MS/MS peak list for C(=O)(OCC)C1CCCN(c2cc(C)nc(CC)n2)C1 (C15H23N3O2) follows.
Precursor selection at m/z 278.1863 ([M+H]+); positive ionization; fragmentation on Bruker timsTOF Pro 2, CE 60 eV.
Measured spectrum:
m/z | rel. int. | ion
:--- | :--- | :---
80.0498 | 8 | C5H6N+
84.0447 | 36 | C4H6NO+
84.0814 | 21 | C5H10N+
94.0654 | 8 | C6H8N+
107.0607 | 6 | C6H7N2+
108.0686 | 8 | C6H8N2+
108.0813 | 8 | C7H10N+
121.0765 | 41 | C7H9N2+
122.0841 | 38 | C7H10N2+
126.0918 | 18 | C7H12NO+
148.0876 | 8 | C8H10N3+
149.1077 | 7 | C9H13N2+
150.1031 | 100 | C8H12N3+
162.1037 | 41 | C9H12N3+
164.1194 | 17 | C9H14N3+
176.1190 | 22 | C10H14N3+
190.1343 | 44 | C11H16N3+
204.1505 | 26 | C12H18N3+
250.1561 | 60 | C13H20N3O2+
